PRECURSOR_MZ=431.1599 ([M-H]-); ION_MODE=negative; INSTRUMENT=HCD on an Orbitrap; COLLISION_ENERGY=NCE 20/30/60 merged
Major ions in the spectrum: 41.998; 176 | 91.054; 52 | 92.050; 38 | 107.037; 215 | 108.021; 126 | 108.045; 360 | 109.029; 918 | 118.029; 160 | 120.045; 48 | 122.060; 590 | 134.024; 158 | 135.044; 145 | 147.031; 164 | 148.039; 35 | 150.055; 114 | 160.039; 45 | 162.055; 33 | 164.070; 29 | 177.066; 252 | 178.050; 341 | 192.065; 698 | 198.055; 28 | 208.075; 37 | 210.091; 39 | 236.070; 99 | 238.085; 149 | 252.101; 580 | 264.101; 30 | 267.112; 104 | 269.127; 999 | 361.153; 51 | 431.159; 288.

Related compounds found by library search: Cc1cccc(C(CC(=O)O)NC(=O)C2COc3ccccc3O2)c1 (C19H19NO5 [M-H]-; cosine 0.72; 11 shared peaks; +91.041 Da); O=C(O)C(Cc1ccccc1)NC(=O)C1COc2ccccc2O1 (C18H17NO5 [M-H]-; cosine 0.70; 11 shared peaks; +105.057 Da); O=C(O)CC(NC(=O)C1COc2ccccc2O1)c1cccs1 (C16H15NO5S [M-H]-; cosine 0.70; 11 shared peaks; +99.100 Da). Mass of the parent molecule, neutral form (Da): 432.1685. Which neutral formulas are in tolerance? C12H26ClF5N6O3 (-0.8 ppm), C17H34ClFN2O3S2 (-2.7 ppm), C14H28F3N6O2PS (-2.9 ppm), C25H24N2O5 (-3.1 ppm); 97 CHNOPSFCl formulas within 5 ppm. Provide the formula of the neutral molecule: C25H24N2O5. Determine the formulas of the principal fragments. 269.127 C16H17N2O2-; 252.101 C16H14NO2-; 192.065 C10H10NO3-; 178.050 C9H8NO3-; 177.066 C9H9N2O2-; 122.060 C7H8NO-; 109.029 C6H5O2-; 108.045 C6H6NO-. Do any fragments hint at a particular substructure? 41.998 = cyanate. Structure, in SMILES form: COc1cccc(NC(=O)C(Cc2ccccc2)NC(=O)C2COc3ccccc3O2)c1. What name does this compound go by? EiM08-08788.
